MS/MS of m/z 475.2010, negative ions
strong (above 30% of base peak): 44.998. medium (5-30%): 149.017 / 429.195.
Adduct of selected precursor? [M+HCOO]-. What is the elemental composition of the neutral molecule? C22H30N4O3S. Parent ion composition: C23H31N4O5S-. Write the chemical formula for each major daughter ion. 429.195 C22H29N4O3S-, 44.998 CHO2-. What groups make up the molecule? ester, urea, thiophene, pyrazole. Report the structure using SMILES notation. c1(-c2cccs2)cc2n(n1)CCCN(C(=O)NCC1CCC(C(=O)OCC)CC1)C2. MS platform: Orbitrap ID-X. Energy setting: merged NCE 15/20/60.
